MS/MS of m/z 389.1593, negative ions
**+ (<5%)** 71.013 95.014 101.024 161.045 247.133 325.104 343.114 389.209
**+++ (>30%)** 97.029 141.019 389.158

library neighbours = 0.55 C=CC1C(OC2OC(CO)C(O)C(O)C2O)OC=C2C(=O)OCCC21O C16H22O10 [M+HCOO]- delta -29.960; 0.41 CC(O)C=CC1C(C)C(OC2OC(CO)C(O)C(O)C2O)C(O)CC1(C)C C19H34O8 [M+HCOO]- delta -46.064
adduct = [M-H]-
formula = C21H26O7
precursor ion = C21H25O7-
class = Organoheterocyclic compounds > Naphthofurans
np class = Terpenoids > Sesquiterpenoids
smiles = C(=CC=CC(=O)OC1C=C2COC(=O)C2(O)C2(C)CCCC(C)(C)C12)C(=O)O
main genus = Aspergillus
instrument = Orbitrap ID-X
collision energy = 20% (normalized)
